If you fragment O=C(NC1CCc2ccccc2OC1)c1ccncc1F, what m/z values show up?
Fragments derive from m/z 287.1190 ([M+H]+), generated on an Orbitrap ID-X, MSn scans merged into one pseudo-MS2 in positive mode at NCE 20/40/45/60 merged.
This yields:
above 30% of base peak at m/z 51.0229, 98.0399, 287.1191.
5-30% at m/z 71.0290, 91.0541, 141.0457, 147.0802.
below 5% at m/z 107.0490.
